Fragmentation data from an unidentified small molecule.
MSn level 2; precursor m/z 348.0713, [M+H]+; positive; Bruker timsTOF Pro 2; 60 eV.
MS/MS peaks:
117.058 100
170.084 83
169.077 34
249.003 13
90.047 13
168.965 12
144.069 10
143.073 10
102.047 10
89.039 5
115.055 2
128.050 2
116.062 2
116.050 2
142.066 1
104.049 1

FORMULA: C16H18BrN3O
SMILES: C=CCCC(=O)NC(C)c1nc(-c2ccc(Br)cc2)c[nH]1
